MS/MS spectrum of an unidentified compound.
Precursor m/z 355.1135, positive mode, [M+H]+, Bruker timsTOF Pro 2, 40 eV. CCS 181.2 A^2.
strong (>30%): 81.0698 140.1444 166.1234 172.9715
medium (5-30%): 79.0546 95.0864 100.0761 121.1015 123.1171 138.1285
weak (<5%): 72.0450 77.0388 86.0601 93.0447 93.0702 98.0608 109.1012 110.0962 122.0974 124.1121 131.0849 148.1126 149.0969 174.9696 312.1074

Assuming [M+H]+, what neutral mass results? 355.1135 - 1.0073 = 354.1062 Da.
Elemental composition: C15H23BrN4O, +2.0 ppm, RDBE 6.
Product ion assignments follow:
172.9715 C5H6BrN2+, loss of C10H18N2O
166.1234 C10H16NO+, loss of C5H8BrN3
140.1444 C9H18N+, loss of C6H6BrN3O
138.1285 C9H16N+, loss of C6H8BrN3O
123.1171 C9H15+, loss of C6H9BrN4O
100.0761 C5H10NO+, loss of C10H14BrN3
95.0864 C7H11+, loss of C8H13BrN4O
81.0698 C6H9+, loss of C9H15BrN4O
79.0546 C6H7+, loss of C9H17BrN4O
Which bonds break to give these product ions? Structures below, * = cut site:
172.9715 *Cc1nn(C)cc1Br
166.1234 *C(=O)N1CCC(C2CCCC2)C1
140.1444 *N1CCC(C2CCCC2)C1
138.1285 *N1CCC(C2CCCC2)C1
Identification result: N-[(4-bromo-1-methyl-1H-pyrazol-3-yl)methyl]-3-cyclopentylpyrrolidine-1-carboxamide (C15H23BrN4O) with SMILES Cn1cc(Br)c(CNC(=O)N2CCC(C3CCCC3)C2)n1.
